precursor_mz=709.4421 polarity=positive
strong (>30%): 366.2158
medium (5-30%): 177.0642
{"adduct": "[2M+Na]+", "neutral_mass": "343.2260", "formula": "C20H29N3O2", "fragments": "366.2158 C20H29N3NaO2+, 177.0642 C7H10N2NaO2+", "smiles": "O=C1NCCCCC1NC(=O)N1CCC(CCc2ccccc2)CC1", "name": "N-(2-oxoazepan-3-yl)-4-(2-phenylethyl)piperidine-1-carboxamide", "instrument": "Bruker timsTOF Pro 2", "collision_energy": "20/40/60 eV combined", "ccs": "279.0"}
